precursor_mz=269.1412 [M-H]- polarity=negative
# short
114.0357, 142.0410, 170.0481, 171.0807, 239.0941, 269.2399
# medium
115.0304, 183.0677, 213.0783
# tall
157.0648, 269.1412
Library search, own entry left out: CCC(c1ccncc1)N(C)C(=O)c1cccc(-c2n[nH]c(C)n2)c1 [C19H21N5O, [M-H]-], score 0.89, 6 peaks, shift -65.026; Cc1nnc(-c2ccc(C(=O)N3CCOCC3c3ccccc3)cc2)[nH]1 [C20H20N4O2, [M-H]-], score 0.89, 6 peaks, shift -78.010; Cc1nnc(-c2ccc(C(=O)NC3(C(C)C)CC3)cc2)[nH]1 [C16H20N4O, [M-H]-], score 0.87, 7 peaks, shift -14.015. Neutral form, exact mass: 270.1481. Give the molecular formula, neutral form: C15H18N4O. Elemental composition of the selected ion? C15H17N4O-. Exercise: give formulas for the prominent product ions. 239.0941 C13H11N4O-; 213.0783 C11H9N4O-; 183.0677 C10H7N4-; 157.0648 C11H9O-; 142.0410 C8H4N3-; 114.0357 C8H4N-. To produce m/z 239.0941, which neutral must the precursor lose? C2H6. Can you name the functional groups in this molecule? amide, benzene ring. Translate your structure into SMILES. c1(-c2nnc(C)[nH]2)ccc(C(=O)NC2CC2(C)C)cc1. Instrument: Bruker timsTOF Pro 2. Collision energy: stepped 20/40/60 eV. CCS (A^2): 175.8.
